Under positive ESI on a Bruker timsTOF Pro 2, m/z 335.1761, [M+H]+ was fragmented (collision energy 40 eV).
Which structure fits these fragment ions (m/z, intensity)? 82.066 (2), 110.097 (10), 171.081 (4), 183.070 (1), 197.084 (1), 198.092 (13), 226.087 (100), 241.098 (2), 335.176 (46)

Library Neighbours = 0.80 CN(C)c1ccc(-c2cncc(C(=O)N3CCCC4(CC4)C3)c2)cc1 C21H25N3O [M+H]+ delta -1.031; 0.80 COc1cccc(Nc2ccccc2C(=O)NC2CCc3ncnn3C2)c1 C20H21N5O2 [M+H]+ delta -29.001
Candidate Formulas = C15H28Cl2N4 (-0.8 ppm), C12H24FN6O2P (+1.7 ppm), C21H22N2O2 (+2.1 ppm), C18H23F5 (-9.5 ppm); 39 CHNOPSFCl formulas within 10 ppm
Formula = C21H22N2O2
Rdbe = 12
Groups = amide, benzene ring, pyridine, piperidine
Name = 2-[5-(2,3-dihydro-1-benzofuran-5-yl)pyridine-3-carbonyl]-2-azabicyclo[2.2.2]octane
Smiles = O=C(c1cncc(-c2ccc3c(c2)CCO3)c1)N1CC2CCC1CC2
